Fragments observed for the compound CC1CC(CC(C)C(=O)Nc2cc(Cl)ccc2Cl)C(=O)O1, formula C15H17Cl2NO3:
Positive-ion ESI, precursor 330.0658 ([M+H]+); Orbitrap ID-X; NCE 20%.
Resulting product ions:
m/z 169.086 (999); 141.091 (352); 97.101 (75); 55.054 (45); 95.085 (33)
